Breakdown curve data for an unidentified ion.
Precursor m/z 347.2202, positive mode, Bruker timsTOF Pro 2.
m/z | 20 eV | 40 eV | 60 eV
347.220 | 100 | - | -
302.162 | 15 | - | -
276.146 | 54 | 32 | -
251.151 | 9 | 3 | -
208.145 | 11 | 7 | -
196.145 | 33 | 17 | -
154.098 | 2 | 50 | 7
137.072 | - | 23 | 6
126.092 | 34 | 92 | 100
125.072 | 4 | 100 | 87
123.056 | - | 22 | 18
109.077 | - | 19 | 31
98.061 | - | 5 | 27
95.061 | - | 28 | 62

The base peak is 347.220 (C17H27N6O2+) when the collision energy is low and 126.092 (C7H12NO+) when it is high.
{"adduct": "[M+H]+", "fragments": "302.162 C15H20N5O2+; 276.146 C13H18N5O2+; 208.145 C11H18N3O+; 196.145 C10H18N3O+; 154.098 C7H12N3O+; 137.072 C7H9N2O+; 126.092 C7H12NO+; 125.072 C6H9N2O+", "formula": "C17H26N6O2", "smiles": "CCN1CCOC(CNC(=O)Cc2cc(C)[nH]n2)C1c1cncn1C"}
